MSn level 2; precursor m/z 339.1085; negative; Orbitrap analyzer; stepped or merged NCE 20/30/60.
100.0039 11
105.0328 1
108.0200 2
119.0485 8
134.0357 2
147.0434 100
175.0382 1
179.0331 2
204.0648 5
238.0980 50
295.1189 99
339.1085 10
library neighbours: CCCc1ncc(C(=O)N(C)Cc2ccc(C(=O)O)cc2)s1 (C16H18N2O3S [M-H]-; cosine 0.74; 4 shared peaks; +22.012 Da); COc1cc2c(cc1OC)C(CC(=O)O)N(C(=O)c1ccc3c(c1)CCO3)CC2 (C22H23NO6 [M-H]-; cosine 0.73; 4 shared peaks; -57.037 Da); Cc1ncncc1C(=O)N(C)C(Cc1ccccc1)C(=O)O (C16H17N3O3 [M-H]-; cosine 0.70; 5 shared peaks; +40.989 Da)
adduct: [M-H]-
candidate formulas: C17H19ClF2N2O (+1.1 ppm), C13H21FO9 (-3.5 ppm), C17H21FO4S (+3.9 ppm), C17H16N4O4 (-4.1 ppm); 39 CHNOPSFCl formulas within 5 ppm
formula: C17H16N4O4
precursor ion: C17H15N4O4-
neutral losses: CO2 (carbon dioxide) to 295.1189
groups: carboxylic acid; amide; benzene ring; pyridine
name: Enarodustat
smiles: c1(CCc2ccccc2)cc(=O)c(C(=O)NCC(=O)O)c2nc[nH]n12
